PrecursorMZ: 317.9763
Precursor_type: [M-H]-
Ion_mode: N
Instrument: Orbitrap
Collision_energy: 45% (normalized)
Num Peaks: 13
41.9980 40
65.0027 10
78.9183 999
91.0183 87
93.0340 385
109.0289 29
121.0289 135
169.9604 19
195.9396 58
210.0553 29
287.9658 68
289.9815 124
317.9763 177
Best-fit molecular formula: C14H10BrNO3. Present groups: amide; benzene ring; aryl bromide. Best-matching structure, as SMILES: O=C(Nc1cccc(Br)c1)c1ccc2c(c1)OCO2.
